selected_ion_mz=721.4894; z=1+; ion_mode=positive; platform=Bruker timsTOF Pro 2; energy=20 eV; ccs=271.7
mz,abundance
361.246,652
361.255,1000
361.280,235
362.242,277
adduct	[2M+H]+
formula	C21H32N2O3
precursor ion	C42H65N4O6+
